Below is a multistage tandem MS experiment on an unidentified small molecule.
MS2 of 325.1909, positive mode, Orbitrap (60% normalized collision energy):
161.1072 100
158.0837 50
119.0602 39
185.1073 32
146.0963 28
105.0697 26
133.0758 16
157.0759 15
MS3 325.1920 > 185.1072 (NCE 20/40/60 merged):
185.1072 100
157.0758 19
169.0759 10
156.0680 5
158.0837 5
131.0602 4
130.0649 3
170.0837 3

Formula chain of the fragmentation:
C20H25N2O2+ -(C8H12O2)-> C12H13N2+
Identify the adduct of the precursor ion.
[M+H]+
Which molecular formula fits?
C20H24N2O2
Can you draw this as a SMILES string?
c1(NC(=O)COc2cccc(C)c2C)ccccc1N1CCCC1
